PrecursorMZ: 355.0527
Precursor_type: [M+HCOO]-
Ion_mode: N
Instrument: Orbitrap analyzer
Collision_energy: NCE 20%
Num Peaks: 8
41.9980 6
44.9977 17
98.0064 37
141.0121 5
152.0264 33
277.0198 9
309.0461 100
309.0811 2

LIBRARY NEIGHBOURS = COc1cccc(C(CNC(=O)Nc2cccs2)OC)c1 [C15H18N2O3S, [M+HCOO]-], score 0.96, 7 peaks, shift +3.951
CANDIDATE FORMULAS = C14H15ClN2O2S (+0.7 ppm), C9H18ClF3N2S2 (-2.3 ppm), C12H17ClFO4P (+2.6 ppm), C11H16ClFN2O3S (-3.0 ppm); 41 CHNOPSFCl formulas within 5 ppm
FORMULA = C14H15ClN2O2S
DIAGNOSTIC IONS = 41.9980 = cyanate
RDBE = 8
SMILES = c1ccc(NC(=O)NCC(OC)c2ccccc2Cl)s1
